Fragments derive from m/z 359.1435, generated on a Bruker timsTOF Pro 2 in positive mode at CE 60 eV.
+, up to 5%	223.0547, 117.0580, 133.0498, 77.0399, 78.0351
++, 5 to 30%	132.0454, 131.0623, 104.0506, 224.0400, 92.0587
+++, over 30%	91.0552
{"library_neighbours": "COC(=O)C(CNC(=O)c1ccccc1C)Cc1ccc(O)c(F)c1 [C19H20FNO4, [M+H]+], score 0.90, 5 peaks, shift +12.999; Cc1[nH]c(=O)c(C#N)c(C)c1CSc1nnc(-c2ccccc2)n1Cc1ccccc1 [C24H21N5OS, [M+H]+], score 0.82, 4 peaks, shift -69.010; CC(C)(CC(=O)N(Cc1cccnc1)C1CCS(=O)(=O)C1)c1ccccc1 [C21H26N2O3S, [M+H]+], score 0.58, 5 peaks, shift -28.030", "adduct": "[M+H]+", "candidate_formulas": "C19H20ClFN4 (+0.5 ppm), C9H23FN8O2S2 (-2.0 ppm), C19H22N2O3S (+3.1 ppm), C12H19FN8O2S (+7.4 ppm); 89 CHNOPSFCl formulas within 10 ppm", "formula": "C19H22N2O3S", "precursor_ion": "C19H23N2O3S+", "fragments": "132.0454 C8H6NO+; 104.0506 C7H6N+; 91.0552 C7H7+", "groups": "amide; aniline nitrogen; sulfonamide; benzene ring", "name": "N-benzyl-4-(1,1-dioxo-1lambda6,2-thiazolidin-2-yl)-N-ethylbenzamide", "smiles": "CCN(Cc1ccccc1)C(=O)c1ccc(N2CCCS2(=O)=O)cc1"}
